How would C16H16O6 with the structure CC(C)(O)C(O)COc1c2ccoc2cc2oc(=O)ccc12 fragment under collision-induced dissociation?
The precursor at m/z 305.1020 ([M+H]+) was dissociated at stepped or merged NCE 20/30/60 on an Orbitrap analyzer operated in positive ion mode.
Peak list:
43.0177 ... 2, 57.0696 ... 3, 59.0489 ... 12, 91.0539 ... 5
103.0540 ... 3, 119.0489 ... 3, 131.0489 ... 12, 147.0439 ... 33
159.0439 ... 10, 175.0387 ... 3, 203.0338 ... 100, 305.1021 ... 66
